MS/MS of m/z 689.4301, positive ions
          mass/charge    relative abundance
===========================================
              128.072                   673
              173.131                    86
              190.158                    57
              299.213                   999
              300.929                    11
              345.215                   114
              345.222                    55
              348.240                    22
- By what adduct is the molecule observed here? [2M+H]+
- What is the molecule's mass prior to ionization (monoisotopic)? 344.2100
- So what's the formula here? C20H28N2O3
- PRECURSOR_FORMULA: C40H57N4O6+
- Present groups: carboxylic acid, amide, tertiary amine, benzene ring, pyrrolidine
- Structure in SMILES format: O=C(CN1CCCC1C(=O)O)NCC1(c2ccccc2)CCCCC1
- What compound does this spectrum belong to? (2R)-1-({[(1-phenylcyclohexyl)methyl]carbamoyl}methyl)pyrrolidine-2-carboxylic acid
- MS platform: Bruker timsTOF Pro 2
- CE: 60 eV
